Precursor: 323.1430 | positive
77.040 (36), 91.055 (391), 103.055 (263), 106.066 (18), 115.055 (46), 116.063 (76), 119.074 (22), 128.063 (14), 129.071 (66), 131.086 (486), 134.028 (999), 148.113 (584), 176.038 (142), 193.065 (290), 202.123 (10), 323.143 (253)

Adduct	[M+H]+
Candidate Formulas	C16H22N2O3S (+1.9 ppm), C12H22N2O8 (-5.9 ppm), C14H21F3N2OS (+9.5 ppm); 44 CHNOPSFCl formulas within 10 ppm
Formula	C16H22N2O3S
Fragments	176.038 C6H10NO3S+; 148.113 C10H14N+; 134.028 C4H8NO2S+; 131.086 C10H11+; 129.071 C10H9+; 116.063 C9H8+; 103.055 C8H7+; 91.055 C7H7+
Smiles	c1ccccc1C1(CNC(=O)CCN2CCCS2(=O)=O)CC1
Instrument	Bruker timsTOF Pro 2
Collision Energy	stepped 20/40/60 eV
Ccs	174.2
